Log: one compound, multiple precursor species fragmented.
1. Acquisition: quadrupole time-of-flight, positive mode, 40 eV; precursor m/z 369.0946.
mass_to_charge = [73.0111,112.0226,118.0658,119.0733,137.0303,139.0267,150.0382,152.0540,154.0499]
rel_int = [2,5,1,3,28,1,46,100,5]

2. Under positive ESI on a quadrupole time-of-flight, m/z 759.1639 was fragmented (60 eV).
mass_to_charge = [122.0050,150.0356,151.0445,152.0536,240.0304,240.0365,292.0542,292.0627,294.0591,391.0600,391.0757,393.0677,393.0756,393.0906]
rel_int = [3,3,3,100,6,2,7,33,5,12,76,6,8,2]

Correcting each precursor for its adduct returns 368.0873 from 369.0946 as [M+H]+, 368.0873 from 759.1639 as [2M+Na]+.
Formula: C16H20N2O4S2
Fragments: from the [2M+Na]+ precursor, 391.0757 C16H20N2NaO4S2+; 240.0304 C8H11NNaO4S+; 152.0536 C8H10NS+; 150.0356 C6H9NNaS+
Smiles: C(NS(=O)(=O)c1cc(OC)cc(OC)c1)(c1ncc(C)s1)C1CC1
